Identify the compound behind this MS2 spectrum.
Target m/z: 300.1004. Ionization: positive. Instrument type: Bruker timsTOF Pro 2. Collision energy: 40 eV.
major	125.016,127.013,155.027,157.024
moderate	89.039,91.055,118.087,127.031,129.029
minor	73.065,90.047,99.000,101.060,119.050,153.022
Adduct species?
[M+H]+
The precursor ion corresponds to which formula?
C14H19ClNO4+
Write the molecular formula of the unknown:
C14H18ClNO4
Compute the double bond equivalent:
6
Annotated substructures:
ester; amide; methoxy; benzene ring; aryl chloride
Structure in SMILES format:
COC(=O)C(C)(C)NC(=O)Cc1cc(Cl)ccc1OC
